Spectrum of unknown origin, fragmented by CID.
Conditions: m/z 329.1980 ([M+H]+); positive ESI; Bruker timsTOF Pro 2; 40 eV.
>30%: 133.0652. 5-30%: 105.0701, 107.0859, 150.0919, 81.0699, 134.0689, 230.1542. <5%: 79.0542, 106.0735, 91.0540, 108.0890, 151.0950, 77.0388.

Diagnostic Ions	77.0388 = phenyl
Formula	C18H24N4O2
Groups	amide, alcohol, benzene ring
Smiles	Cc1ccc(C)c(C(=O)NC2CCCCC2n2cc(CO)nn2)c1
